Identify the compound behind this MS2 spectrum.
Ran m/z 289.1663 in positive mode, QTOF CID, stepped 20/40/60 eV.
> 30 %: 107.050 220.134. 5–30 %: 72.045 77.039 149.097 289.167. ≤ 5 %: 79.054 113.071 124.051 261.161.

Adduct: [M+H]+
Formula: C15H20N4O2
Groups: amide, phenol, benzene ring
Smiles: CC(CCc1ccc(O)cc1)NC(=O)CCn1ccnn1
Name: N-[4-(4-hydroxyphenyl)butan-2-yl]-3-(1H-1,2,3-triazol-1-yl)propanamide
